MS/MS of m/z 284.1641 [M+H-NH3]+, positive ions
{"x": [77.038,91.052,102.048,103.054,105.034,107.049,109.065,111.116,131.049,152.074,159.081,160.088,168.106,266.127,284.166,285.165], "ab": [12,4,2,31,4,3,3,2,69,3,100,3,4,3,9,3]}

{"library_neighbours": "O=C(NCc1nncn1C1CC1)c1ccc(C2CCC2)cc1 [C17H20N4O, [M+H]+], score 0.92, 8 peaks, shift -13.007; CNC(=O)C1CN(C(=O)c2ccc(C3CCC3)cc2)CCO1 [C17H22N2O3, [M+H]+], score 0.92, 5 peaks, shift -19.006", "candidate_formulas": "C8H22F2N8O2 (0.0 ppm), C18H24N2O2 (-1.4 ppm), C13H24F4N2O (+3.0 ppm), C11H21FN8O (+3.8 ppm); 18 CHNOPSFCl formulas within 10 ppm", "formula": "C18H24N2O2", "fragments": "160.088 C11H12O+; 159.081 C11H11O+; 131.049 C9H7O+; 105.034 C7H5O+; 103.054 C8H7+; 77.038 C6H5+", "diagnostic_ions": "105.034 = benzoyl; 77.038 = phenyl", "smiles": "NC(=O)C1CCCC(NC(=O)c2ccc(C3CCC3)cc2)C1", "instrument": "Bruker timsTOF Pro 2", "collision_energy": "stepped 20/40/60 eV", "ccs": "168.3"}
